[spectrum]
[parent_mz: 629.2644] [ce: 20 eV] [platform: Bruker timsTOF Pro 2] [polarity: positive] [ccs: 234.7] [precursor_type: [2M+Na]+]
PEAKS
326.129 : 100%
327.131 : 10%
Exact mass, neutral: 303.1383. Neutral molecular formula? C16H18FN3O2.
